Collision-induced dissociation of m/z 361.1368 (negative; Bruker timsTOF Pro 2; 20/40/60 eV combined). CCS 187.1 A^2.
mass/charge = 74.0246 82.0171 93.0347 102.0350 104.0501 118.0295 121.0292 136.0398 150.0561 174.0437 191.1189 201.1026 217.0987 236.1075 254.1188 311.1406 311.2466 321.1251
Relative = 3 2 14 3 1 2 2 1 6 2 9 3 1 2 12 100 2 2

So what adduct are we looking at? [M-H]-. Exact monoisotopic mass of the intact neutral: 362.1442. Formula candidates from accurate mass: C16H25Cl2FN4 (+0.1 ppm), C19H20F2N2O3 (-0.3 ppm), C14H18N8O4 (-2.8 ppm), C12H25F2N2O6P (+6.2 ppm); 91 CHNOPSFCl formulas within 10 ppm. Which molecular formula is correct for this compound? C19H20F2N2O3. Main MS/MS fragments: 311.1406 C18H19N2O3-, 191.1189 C11H15N2O-, 150.0561 C8H8NO2-, 93.0347 C6H5O-. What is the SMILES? C(F)(F)Oc1ccccc1C(=O)NCC(=O)NCc1ccc(CC)cc1.
